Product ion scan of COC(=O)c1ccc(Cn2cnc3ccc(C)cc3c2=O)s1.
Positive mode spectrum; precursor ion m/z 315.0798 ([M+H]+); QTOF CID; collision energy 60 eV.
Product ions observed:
65.039 10
68.026 3
78.047 2
84.003 24
94.996 6
96.003 11
97.011 20
99.027 19
111.998 34
123.998 5
127.022 100
155.017 17
CCS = 176.2
